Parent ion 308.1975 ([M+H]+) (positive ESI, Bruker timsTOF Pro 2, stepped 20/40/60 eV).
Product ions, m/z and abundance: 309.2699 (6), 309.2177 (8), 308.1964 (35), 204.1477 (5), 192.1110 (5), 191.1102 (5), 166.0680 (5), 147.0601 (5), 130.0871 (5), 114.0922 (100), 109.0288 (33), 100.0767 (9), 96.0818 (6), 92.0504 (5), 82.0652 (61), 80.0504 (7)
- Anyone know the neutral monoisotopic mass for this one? 307.1896
- Ion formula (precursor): C16H26N3O3+
- Give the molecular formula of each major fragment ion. 130.0871 C6H12NO2+, 114.0922 C6H12NO+, 109.0288 C6H5O2+, 100.0767 C5H10NO+, 96.0818 C6H10N+, 92.0504 C6H6N+, 82.0652 C5H8N+, 80.0504 C5H6N+
- How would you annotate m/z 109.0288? C6H5O2+
- Fragment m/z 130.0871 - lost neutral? C10H14N2O
- Diagnostic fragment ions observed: 100.0767 = methylene-morpholinium
- Suggest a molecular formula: C16H25N3O3
- Degree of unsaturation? 6
- Identify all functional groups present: amide; tertiary amine; piperazine; morpholine; furan
- Give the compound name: 4-(2-methylfuran-3-carbonyl)-2-[(4-methylpiperazin-1-yl)methyl]morpholine
- Tentative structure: Cc1occc1C(=O)N1CCOC(CN2CCN(C)CC2)C1
